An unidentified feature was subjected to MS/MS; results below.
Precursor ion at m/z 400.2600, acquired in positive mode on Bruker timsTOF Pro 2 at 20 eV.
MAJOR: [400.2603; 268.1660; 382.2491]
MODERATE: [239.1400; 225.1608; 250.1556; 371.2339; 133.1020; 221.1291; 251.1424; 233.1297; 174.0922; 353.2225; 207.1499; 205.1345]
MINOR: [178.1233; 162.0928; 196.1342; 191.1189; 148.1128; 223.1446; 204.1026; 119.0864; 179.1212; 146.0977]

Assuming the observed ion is [M+H]+, M is 400.2600 - 1.0073 = 399.2527 Da.
Candidates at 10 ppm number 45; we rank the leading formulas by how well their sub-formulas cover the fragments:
C23H33N3O3 +1.3 ppm, 100%
C17H34N7O2P +3.9 ppm, 100%
C16H30FN9O2 +5.2 ppm, 100%
Coverage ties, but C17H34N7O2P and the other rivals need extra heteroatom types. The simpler C23H33N3O3 is right (+1.3 ppm; RDBE 9).
Fragment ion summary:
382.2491 C23H32N3O2+, loss of water (H2O)
371.2339 C22H31N2O3+, loss of CH3N
268.1660 C13H22N3O3+, loss of C10H12
250.1556 C13H20N3O2+, loss of C10H14O
239.1400 C12H19N2O3+, loss of C11H15N
233.1297 C13H17N2O2+, loss of C10H17NO
225.1608 C12H21N2O2+, loss of C11H13NO
221.1291 C12H17N2O2+, loss of C11H17NO
133.1020 C10H13+, loss of C13H21N3O3
These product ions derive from C1C2(CNC(C)=O)CC1(C(=O)NC(C)c1cc(C)cc(C)c1)C1(CCNCC1)O2, molecular formula C23H33N3O3.
